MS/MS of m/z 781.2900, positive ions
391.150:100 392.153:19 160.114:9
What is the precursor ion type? [2M+H]+
Which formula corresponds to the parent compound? C18H17F3N6O
Rings/DBs: 12
Structure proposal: Cc1ccc(N2CCCC(Nc3cc(C(F)(F)F)nc4ncnn34)C2=O)cc1
Which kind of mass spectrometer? Bruker timsTOF Pro 2
Collision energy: 60 eV
Collision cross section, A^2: 288.7
